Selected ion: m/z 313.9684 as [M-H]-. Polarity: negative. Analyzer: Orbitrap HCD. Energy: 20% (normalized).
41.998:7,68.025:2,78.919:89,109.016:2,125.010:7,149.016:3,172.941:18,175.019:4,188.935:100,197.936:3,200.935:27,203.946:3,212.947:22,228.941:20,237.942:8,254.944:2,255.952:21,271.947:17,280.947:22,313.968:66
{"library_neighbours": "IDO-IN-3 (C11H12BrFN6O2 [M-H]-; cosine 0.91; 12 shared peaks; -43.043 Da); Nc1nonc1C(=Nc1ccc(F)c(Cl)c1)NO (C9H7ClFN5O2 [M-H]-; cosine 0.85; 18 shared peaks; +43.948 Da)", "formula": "C9H7BrFN5O2", "precursor_ion": "C9H6BrFN5O2-", "fragments": "280.947 C9H3BrFN4O-; 237.942 C8H2BrFN3-; 228.941 C7H3BrFN2O-; 212.947 C7H3BrFN2-; 172.941 C6H3BrF-; 125.010 C3HN4O2-; 78.919 Br-; 41.998 CNO-", "name": "IDO-IN-1", "smiles": "o1nc(N)c(C(=Nc2ccc(F)c(Br)c2)NO)n1"}
